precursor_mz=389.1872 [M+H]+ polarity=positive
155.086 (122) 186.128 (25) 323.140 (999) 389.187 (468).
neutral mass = 388.1787
formula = C24H24N2O3
fragments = 323.140 C19H19N2O3+; 155.086 C12H11+
smiles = CN(CCc1cccc2ccccc12)C(=O)CN1C(=O)C2C3C=CC(C3)C2C1=O
instrument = Bruker timsTOF Pro 2
collision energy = 20 eV
ccs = 184.6
